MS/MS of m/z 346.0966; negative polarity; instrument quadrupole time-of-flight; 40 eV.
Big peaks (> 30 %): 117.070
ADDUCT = [M-H]-
CANDIDATE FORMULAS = C17H18ClN3O3 (+0.6 ppm), C14H22Cl2F3NO (+2.4 ppm), C14H19ClFN3O4 (-2.7 ppm), C15H23ClNO4P (-4.2 ppm); 81 CHNOPSFCl formulas within 10 ppm
FORMULA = C17H18ClN3O3
FRAGMENTS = 117.070 C9H9-
GROUPS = carboxylic acid, amide, benzene ring, pyrrolidine, pyrazole, aryl chloride
SMILES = Cc1c(Cl)c(C(=O)N2CC(C(=O)O)C(c3ccccc3)C2)nn1C
